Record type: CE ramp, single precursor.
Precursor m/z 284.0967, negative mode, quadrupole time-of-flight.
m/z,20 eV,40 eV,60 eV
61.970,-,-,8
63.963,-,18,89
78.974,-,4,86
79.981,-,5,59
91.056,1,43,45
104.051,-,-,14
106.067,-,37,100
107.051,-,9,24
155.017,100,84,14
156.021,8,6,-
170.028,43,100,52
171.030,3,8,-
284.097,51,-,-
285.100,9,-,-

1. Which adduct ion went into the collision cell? [M-H]-
2. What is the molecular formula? C13H19NO4S
3. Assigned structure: Cc1ccc(S(=O)(=O)NC(CC(C)C)C(=O)O)cc1
4. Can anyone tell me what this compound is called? 4-methyl-2-(4-methylbenzenesulfonamido)pentanoic acid
